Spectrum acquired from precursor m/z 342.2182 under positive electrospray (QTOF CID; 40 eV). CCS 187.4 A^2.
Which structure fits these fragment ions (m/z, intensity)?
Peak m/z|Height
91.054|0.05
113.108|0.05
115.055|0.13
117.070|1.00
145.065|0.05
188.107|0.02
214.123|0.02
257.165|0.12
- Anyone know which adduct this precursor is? [M+H]+
- Molecular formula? C20H27N3O2
- What's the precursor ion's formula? C20H28N3O2+
- Which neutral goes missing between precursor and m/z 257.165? C4H7NO
- What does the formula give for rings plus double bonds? 9
- What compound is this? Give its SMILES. CC(C(=O)NC1CC1)N1CCN(C(=O)C2(c3ccccc3)CC2)CC1
